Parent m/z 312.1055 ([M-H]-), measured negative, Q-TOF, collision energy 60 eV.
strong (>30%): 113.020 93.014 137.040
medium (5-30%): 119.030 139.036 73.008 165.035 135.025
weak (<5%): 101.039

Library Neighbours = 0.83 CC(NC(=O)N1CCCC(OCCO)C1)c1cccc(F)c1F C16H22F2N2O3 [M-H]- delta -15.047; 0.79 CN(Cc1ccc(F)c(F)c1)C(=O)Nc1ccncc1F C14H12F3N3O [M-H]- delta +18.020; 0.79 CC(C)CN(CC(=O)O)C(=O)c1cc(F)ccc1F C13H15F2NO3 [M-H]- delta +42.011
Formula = C15H17F2NO4
Smiles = O=C(O)CC1CN(C(=O)CCc2cc(F)ccc2F)CCO1
